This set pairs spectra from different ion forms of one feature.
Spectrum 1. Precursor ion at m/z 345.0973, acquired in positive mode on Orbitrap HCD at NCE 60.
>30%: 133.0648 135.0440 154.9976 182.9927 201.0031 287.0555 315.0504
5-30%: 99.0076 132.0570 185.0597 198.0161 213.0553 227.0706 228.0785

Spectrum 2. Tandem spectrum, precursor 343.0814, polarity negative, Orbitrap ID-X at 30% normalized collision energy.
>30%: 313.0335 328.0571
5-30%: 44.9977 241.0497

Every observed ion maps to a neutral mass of 344.0900 from 345.0973 as [M+H]+; 344.0887 from 343.0814 as [M-H]-.
What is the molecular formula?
C18H16O7
Which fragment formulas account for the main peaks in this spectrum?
from the [M+H]+ precursor, 315.0504 C16H11O7+, 287.0555 C15H11O6+
Translate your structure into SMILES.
COc1ccc(-c2cc(=O)c3c(O)c(OC)c(O)c(OC)c3o2)cc1
Name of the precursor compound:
Nevadensin
In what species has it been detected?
Mentha x piperita, Limnophila geoffrayi, Ocimum americanum and 27 more
